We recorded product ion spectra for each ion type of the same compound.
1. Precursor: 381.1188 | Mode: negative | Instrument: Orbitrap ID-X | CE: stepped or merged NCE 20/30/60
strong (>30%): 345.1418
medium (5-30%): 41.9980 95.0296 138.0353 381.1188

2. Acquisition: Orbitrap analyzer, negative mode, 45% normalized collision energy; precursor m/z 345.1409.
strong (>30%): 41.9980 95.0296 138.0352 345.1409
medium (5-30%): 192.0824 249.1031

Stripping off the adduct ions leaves 346.1494 from 381.1188 as [M+Cl]-; 346.1482 from 345.1409 as [M-H]-.
Question: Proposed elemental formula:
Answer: C19H20F2N2O2
Question: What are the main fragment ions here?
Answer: from the [M+Cl]- precursor, 345.1418 C19H19F2N2O2-; 95.0296 C6H4F-; 41.9980 CNO-
Question: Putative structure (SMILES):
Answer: CC(C)(CNC(=O)c1cccc(F)c1)CNC(=O)c1cccc(F)c1
